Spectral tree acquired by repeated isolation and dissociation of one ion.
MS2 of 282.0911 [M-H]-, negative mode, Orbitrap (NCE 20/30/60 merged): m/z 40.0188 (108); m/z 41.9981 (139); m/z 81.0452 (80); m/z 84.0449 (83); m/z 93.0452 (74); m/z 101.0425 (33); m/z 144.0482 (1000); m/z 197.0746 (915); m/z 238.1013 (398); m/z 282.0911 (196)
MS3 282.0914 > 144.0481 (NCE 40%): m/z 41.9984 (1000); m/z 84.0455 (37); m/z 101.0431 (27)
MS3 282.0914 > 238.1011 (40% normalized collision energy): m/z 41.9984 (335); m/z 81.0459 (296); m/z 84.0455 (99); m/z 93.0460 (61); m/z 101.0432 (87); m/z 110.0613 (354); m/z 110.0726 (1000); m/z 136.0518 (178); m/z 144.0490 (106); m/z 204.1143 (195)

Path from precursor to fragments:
C12H16N3O3S- -(C6H6N2O2)-> C6H10NOS-
C12H16N3O3S- -(CO2)-> C11H16N3OS-
FORMULA: C12H17N3O3S
SMILES: OC(=O)c1cc(CCNC(=O)C2CCSCC2)[nH]n1
